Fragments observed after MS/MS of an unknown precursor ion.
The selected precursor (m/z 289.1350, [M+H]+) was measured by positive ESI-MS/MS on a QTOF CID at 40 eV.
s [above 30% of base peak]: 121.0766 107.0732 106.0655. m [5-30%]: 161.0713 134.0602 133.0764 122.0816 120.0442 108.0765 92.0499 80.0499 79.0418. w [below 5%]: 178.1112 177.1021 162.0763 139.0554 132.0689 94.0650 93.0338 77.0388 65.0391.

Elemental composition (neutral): C16H17FN2O2
SMILES: c1cc(C(C)NC(=O)C(C)Oc2ccccc2F)ccn1
Common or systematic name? 2-(2-fluorophenoxy)-N-[1-(pyridin-4-yl)ethyl]propanamide
